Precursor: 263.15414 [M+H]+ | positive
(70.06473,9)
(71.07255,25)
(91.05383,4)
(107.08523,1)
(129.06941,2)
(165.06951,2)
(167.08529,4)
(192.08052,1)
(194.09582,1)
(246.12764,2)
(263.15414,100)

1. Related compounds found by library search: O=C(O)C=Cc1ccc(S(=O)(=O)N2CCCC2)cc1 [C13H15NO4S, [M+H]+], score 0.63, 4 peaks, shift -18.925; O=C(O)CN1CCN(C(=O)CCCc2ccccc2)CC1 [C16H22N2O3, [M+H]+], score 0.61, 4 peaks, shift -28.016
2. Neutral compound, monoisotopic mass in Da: 262.1470
3. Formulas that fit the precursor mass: C10H19F5N2 (+0.1 ppm), C18H18N2 (-0.5 ppm), C8H16F2N8 (+1.0 ppm), C10H22N4O2S (+2.0 ppm), C15H19FN2O (-4.9 ppm)
4. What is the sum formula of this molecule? C18H18N2
5. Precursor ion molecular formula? C18H19N2+
6. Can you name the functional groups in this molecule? secondary amine; nitrile; benzene ring; pyrrolidine
7. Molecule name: (S)-2,2-diphenyl-2-(pyrrolidin-3-yl)acetonitrile
8. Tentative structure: N#CC(c1ccccc1)(c1ccccc1)C1CCNC1
9. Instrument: Orbitrap ID-X
10. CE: merged NCE 20/45/60
